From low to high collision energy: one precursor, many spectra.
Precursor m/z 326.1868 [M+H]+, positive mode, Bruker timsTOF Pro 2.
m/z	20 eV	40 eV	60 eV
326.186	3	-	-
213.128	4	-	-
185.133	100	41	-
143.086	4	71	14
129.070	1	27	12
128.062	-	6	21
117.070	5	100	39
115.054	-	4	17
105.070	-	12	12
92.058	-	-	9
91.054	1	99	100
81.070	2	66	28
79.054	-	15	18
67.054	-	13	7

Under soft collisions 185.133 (C14H17+) leads; under hard collisions 91.054 (C7H7+) leads.
1. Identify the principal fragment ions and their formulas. 185.133 C14H17+, 129.070 C10H9+, 128.062 C10H8+, 117.070 C9H9+, 115.054 C9H7+, 105.070 C8H9+, 91.054 C7H7+, 81.070 C6H9+
2. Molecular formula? C19H23N3O2
3. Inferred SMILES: CC(NC(=O)C1(Cc2ccccc2)CC2CCC1C2)c1ncon1
